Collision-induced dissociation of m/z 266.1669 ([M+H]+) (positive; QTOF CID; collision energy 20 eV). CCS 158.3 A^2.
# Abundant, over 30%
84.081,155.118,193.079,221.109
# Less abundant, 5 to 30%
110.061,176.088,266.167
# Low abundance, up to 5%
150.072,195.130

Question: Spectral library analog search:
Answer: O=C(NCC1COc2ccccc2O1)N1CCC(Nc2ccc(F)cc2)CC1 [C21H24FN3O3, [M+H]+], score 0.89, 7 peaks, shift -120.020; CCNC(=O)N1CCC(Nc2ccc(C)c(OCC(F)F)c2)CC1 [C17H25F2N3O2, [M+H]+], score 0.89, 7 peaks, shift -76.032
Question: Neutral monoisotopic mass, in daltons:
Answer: 265.1590
Question: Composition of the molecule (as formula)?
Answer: C14H20FN3O
Question: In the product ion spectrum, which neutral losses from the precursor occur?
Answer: C2H7N (dimethylamine or ethylamine) to 221.109
Question: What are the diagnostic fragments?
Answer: 84.081 = tetrahydropyridinium (piperidine type)
Question: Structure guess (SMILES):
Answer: CCNC(=O)N1CCC(Nc2ccccc2F)CC1
